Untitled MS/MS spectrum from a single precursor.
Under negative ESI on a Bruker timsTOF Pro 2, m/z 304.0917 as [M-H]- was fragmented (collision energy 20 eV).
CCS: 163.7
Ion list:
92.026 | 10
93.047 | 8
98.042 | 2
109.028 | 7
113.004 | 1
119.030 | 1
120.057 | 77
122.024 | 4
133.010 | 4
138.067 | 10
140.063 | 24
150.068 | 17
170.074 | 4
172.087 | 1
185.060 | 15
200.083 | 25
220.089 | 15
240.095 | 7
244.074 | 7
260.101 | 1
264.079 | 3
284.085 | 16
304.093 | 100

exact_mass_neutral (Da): 305.0987
What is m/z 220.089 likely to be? C11H11FN3O-
What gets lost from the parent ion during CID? FH (hydrogen fluoride) to 284.085
Molecular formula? C12H14F3N3O3
Total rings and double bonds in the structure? 6
Which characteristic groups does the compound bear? carboxylic acid, amide, pyrrolidine, pyrazole, trifluoromethyl
Top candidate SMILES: CCn1cc(C(=O)N2CC(C(=O)O)C(C(F)(F)F)C2)cn1
